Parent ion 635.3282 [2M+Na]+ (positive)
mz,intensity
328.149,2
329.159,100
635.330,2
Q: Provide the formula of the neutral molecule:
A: C15H22N4O3
Q: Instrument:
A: Bruker timsTOF Pro 2
Q: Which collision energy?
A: 20 eV
Q: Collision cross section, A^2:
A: 244.2
